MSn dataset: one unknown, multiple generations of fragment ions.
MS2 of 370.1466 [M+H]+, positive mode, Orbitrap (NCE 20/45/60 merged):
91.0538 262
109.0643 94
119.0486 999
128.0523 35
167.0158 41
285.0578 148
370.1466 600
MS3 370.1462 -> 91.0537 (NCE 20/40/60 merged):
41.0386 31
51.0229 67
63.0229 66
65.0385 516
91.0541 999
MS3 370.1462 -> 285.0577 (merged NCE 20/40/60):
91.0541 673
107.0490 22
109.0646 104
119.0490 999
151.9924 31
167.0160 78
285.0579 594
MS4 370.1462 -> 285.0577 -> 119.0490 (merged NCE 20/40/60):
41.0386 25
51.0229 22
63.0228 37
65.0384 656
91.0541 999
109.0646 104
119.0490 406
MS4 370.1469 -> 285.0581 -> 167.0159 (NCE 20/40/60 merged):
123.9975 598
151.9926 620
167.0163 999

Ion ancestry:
C21H24NO3S+ -(C14H17NO3S)-> C7H7+
C21H24NO3S+ -(C5H11N)-> C16H13O3S+ -(C8H6O2S)-> C8H7O+
C21H24NO3S+ -(C5H11N)-> C16H13O3S+ -(C8H6O)-> C8H7O2S+
MolecularFormula: C21H23NO3S. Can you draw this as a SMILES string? COc1ccc(C(=S)N2CCCCC2)cc1OC(=O)c1cccc(C)c1.
